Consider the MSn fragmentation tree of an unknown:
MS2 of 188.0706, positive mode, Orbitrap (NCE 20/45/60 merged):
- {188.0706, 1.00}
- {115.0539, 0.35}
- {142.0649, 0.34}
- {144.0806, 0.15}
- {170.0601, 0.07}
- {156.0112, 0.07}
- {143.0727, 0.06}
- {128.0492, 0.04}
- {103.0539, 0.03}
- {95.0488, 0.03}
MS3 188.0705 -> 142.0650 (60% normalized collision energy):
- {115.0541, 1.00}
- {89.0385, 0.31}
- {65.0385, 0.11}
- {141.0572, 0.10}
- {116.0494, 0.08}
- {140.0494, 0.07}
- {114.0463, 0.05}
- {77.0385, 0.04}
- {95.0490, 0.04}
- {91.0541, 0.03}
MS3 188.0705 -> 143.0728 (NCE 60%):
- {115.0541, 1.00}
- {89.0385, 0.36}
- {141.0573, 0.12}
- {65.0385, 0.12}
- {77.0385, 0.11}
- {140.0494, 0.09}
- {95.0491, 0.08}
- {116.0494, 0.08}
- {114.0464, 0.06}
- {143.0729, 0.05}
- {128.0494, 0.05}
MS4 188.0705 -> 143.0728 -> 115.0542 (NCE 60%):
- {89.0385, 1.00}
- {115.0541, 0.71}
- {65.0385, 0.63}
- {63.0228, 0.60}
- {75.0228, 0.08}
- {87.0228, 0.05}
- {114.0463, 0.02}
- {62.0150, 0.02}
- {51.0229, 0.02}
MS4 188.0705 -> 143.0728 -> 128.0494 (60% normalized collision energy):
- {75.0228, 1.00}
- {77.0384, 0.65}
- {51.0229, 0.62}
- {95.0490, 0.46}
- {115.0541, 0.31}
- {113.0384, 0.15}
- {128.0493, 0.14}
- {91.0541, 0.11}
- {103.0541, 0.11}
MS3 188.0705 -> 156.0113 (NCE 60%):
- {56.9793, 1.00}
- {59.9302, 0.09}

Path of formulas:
C11H10NO2+ -(CH2O2)-> C10H8N+
C11H10NO2+ -(CHO2)-> C10H9N+ -(CH2N)-> C9H7+
C11H10NO2+ -(CHO2)-> C10H9N+ -(CH3)-> C9H6N+
Fragmented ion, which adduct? [M+H]+. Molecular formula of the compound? C11H9NO2. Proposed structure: Cc1nc2ccccc2cc1C(=O)O.
